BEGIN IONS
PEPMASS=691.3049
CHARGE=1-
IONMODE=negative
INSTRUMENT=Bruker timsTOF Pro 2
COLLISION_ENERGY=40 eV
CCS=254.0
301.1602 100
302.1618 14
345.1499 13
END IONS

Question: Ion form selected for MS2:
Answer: [2M-H]-
Question: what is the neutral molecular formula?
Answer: C15H26N2O5S
